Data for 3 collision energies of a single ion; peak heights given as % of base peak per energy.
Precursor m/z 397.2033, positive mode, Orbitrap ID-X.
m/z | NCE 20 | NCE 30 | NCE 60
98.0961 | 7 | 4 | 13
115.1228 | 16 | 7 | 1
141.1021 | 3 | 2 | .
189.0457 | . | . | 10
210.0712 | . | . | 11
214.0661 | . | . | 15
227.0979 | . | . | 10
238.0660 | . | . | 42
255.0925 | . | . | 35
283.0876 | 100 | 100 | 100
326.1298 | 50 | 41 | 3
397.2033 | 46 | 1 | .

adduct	[M+H]+
fragments	326.1298 C18H17FN3O2+, 283.0876 C16H12FN2O2+, 255.0925 C15H12FN2O+, 238.0660 C15H9FNO+, 210.0712 C14H9FN+, 115.1228 C6H15N2+, 98.0961 C6H12N+
formula	C22H25FN4O2
smiles	Cc1[nH]c(C=C2C(=O)Nc3ccc(F)cc32)c(C)c1C(=O)NCCN1CCCC1
name	Toceranib
